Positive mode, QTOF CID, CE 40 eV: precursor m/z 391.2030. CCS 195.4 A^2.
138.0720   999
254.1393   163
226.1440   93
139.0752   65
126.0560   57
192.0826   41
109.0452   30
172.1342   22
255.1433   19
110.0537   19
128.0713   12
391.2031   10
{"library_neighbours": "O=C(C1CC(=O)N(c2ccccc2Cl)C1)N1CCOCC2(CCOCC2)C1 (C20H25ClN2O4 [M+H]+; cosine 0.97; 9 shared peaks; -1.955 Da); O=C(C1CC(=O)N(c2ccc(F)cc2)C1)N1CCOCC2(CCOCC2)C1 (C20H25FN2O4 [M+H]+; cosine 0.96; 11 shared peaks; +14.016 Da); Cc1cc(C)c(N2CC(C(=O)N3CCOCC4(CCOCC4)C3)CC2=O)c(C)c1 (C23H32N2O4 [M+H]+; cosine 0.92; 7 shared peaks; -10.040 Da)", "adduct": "[M+H]+", "candidate_formulas": "C21H27FN2O4 (+0.6 ppm), C22H28F2N2S (+4.1 ppm), C19H27ClN6O (+5.7 ppm); 84 CHNOPSFCl formulas within 10 ppm", "formula": "C21H27FN2O4", "diagnostic_ions": "109.0452 = fluorobenzyl", "smiles": "Cc1ccc(N2CC(C(=O)N3CCOCC4(CCOCC4)C3)CC2=O)cc1F"}
